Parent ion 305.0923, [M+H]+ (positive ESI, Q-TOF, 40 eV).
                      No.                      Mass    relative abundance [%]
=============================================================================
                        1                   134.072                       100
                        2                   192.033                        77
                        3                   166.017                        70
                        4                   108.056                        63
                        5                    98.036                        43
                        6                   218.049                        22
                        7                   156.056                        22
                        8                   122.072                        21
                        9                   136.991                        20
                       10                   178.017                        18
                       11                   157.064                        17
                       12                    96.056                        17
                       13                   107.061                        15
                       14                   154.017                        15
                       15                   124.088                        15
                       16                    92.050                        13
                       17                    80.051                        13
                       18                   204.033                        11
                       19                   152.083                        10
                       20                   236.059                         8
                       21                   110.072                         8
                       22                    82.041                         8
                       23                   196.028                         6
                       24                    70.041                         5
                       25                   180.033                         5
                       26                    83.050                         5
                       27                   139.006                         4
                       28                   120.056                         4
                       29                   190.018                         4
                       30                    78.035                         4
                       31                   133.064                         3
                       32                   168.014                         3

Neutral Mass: 304.0839
Candidate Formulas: C18H12N2O3 (+0.8 ppm), C14H16F3O2P (+3.4 ppm), C13H13ClN6O (+3.6 ppm), C8H13FN8O2S (-5.3 ppm), C8H13ClF4N6 (+7.9 ppm); 62 CHNOPSFCl formulas within 10 ppm
Formula: C13H13ClN6O
Fragments: 192.033 C9H7ClN3+, 166.017 C7H5ClN3+, 134.072 C7H8N3+
Smiles: [nH]1ncnc1C1CCC(CNc2ccc(Cl)c(C#N)n2)O1
